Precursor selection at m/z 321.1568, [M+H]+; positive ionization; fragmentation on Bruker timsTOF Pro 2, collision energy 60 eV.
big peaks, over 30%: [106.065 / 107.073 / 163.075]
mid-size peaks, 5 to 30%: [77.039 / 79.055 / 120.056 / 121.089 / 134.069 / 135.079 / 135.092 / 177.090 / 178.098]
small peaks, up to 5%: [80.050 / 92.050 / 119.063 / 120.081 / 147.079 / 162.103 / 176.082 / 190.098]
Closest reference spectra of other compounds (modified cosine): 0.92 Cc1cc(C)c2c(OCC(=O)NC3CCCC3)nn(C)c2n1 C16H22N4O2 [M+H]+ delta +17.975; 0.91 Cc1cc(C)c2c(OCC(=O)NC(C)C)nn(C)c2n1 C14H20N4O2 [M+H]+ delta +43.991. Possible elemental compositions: C15H26ClFN2S (+1.9 ppm), C15H20N4O4 (+3.3 ppm), C9H21N8O3P (+6.6 ppm), C10H18F2N8O2 (-8.0 ppm), C20H20N2O2 (-9.2 ppm); 32 CHNOPSFCl formulas within 10 ppm. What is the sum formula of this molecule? C15H20N4O4. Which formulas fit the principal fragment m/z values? 178.098 C9H12N3O+; 162.103 C9H12N3+. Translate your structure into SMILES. COC(=O)C(C)NC(=O)COc1nn(C)c2nc(C)cc(C)c12.
